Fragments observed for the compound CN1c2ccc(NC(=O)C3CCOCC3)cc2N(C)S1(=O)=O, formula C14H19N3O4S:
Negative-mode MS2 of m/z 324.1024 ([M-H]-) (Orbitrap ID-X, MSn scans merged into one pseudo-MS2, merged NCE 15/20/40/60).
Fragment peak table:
strong (>30%): 260.1404 [C14H18N3O2-] 148.0881 [C8H10N3-]
medium (5-30%): 244.1091 [C13H14N3O2-] 132.0568 158.0360 133.0646
weak (<5%): 131.0489 111.0453 [C6H7O2-] 172.0517 83.0502 [C5H7O-] 324.1022 [C14H18N3O4S-]
